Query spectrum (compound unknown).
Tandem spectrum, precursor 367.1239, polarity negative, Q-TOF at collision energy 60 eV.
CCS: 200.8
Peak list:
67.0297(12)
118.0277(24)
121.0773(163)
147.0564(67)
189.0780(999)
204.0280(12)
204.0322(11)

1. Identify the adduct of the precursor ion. [M-H]-
2. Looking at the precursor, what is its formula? C19H19N4O2S-
3. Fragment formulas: 147.0564 C8H7N2O-; 121.0773 C7H9N2-
4. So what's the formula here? C19H20N4O2S
5. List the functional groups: amide, methoxy, benzene ring, pyrazole, thiazole
6. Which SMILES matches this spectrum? COc1ccc(-c2nc(NC(=O)c3cnn4c3CCCC4)sc2C)cc1
7. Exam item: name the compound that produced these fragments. N-[4-(4-methoxyphenyl)-5-methyl-1,3-thiazol-2-yl]-4H,5H,6H,7H-pyrazolo[1,5-a]pyridine-3-carboxamide
